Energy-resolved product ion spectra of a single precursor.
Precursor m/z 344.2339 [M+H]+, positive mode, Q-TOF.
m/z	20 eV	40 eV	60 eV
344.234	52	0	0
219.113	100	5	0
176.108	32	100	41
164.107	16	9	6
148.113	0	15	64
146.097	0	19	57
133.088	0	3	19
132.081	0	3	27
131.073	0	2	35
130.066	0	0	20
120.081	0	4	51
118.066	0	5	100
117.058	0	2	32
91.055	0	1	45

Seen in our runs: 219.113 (C12H15N2O2+) tops the low-energy scan, 118.066 (C8H8N+) tops the high-energy scan.
1. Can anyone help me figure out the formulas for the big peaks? 219.113 C12H15N2O2+; 176.108 C11H14NO+; 164.107 C10H14NO+; 148.113 C10H14N+; 146.097 C10H12N+; 133.088 C9H11N+; 132.081 C9H10N+; 131.073 C9H9N+
2. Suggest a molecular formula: C20H29N3O2
3. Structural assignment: O=C(NCc1ccccc1N1CCOCC1)N(C1CCCC1)C1CC1
4. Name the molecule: 3-cyclopentyl-3-cyclopropyl-1-{[2-(morpholin-4-yl)phenyl]methyl}urea
